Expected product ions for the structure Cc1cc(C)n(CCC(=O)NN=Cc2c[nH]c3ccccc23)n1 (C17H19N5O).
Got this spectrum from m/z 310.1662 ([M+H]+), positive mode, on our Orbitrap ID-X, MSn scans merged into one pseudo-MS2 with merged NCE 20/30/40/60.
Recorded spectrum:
+++ [> 30 %]: m/z 214.098 / 143.060 / 116.049 / 151.087
++ [5–30 %]: m/z 97.076 / 89.038 / 160.087 / 55.018 / 310.167 / 142.052 / 63.023 / 134.060
+ [≤ 5 %]: m/z 72.044 / 118.065 / 97.040
